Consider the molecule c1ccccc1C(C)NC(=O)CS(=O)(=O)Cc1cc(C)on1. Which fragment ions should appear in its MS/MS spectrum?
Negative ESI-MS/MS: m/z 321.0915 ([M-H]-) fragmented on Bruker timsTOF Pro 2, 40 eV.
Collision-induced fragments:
[82.0290 3] "C4H4NO-"
[95.0378 13] "C5H5NO-"
[108.0410 4]
[108.0459 4]
[110.0623 4]
[121.0110 97]
[128.0723 11]
[147.0706 4]
[162.0924 100] "C10H12NO-"
[177.0244 7]
[192.0139 12]
[194.0268 5] "C9H8NO2S-"
[204.0841 13]
[220.0058 3]
[248.0737 9]
[321.0883 15] "C15H17N2O4S-"
Collision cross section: 179.6
